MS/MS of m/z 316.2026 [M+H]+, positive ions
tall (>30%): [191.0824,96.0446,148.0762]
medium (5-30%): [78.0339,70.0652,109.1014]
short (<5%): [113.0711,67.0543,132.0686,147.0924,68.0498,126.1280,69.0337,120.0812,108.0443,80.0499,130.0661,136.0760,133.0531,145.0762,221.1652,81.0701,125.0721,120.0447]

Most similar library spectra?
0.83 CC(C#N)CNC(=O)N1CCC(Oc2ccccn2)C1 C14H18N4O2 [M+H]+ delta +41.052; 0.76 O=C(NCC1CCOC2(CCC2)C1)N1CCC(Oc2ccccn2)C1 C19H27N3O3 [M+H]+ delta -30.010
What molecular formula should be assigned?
C18H25N3O2
Structure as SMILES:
O=C(NC1CC12CCCCC2)N1CCC(Oc2ccccn2)C1
Instrument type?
Bruker timsTOF Pro 2
Collision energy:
40 eV
Collision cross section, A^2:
179.8
